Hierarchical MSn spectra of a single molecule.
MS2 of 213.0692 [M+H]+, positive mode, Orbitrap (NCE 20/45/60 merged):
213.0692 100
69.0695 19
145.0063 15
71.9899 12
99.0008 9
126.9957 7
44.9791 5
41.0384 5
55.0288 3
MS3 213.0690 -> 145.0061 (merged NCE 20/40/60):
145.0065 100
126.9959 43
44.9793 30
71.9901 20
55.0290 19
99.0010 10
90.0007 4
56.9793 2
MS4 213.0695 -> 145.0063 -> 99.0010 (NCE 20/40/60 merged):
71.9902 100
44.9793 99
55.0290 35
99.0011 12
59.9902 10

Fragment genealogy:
C9H13N2O2S+ -(C5H8)-> C4H5N2O2S+ -(CH2O2)-> C3H3N2S+
{"formula": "C9H12N2O2S", "smiles": "O=C(O)c1csc(NC2CCCC2)n1"}
